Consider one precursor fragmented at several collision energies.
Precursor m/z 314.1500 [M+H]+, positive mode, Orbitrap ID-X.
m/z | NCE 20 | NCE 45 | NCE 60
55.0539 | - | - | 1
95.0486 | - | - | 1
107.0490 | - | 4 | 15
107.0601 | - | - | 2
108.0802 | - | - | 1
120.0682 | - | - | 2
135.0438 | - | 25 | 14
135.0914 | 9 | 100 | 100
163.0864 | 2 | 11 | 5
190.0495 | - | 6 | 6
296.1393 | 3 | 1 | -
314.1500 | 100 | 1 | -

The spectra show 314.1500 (C17H20N3O3+) as the strongest signal at low energy, with 135.0914 (C8H11N2+) taking its place at high energy.
Note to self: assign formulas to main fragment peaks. 163.0864 C9H11N2O+, 135.0914 C8H11N2+, 135.0438 C8H7O2+, 107.0490 C7H7O+
Which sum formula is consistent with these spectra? C17H19N3O3
Annotated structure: O=C(Cc1cn2c(n1)CCCC2)NCc1ccc(C(=O)O)cc1
Identified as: 4-[(2-{5H,6H,7H,8H-imidazo[1,2-a]pyridin-2-yl}acetamido)methyl]benzoic acid
